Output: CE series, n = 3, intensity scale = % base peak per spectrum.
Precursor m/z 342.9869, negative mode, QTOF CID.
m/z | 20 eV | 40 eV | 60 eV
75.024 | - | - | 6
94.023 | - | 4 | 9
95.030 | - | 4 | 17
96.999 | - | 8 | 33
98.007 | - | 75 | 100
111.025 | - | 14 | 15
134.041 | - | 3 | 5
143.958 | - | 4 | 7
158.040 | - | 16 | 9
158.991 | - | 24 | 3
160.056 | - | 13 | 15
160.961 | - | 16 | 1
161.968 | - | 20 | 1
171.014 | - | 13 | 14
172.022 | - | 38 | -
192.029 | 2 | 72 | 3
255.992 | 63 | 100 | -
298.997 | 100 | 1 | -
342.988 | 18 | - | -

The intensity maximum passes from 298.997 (C11H8FN2O3S2-) at low energy to 98.007 (C4H4NS-) at high energy.
Q: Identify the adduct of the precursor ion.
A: [M-H]-
Q: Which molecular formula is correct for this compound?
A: C12H9FN2O5S2
Q: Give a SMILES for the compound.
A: NC(=O)c1sccc1NS(=O)(=O)c1ccc(C(=O)O)c(F)c1
